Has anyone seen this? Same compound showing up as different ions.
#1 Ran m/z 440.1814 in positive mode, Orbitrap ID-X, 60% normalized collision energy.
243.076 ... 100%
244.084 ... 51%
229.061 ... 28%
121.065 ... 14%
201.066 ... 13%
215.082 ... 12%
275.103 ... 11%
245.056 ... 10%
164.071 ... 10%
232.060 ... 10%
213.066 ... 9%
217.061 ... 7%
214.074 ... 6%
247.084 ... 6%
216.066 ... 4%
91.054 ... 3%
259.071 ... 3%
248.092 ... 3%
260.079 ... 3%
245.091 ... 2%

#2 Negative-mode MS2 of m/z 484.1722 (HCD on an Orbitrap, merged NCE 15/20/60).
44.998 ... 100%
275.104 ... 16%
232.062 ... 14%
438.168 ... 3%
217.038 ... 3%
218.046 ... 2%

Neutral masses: 439.1741 from 440.1814 as [M+H]+; 439.1740 from 484.1722 as [M+HCOO]-.
Elemental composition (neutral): C23H25N3O6. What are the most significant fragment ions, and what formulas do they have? from the [M+H]+ precursor, 244.084 C13H12N2O3+; 243.076 C13H11N2O3+; 229.061 C12H9N2O3+; 201.066 C11H9N2O2+; 121.065 C8H9O+. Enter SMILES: COc1cccc(CNC(=O)Cn2nc(-c3cc(OC)c(OC)c(OC)c3)ccc2=O)c1.
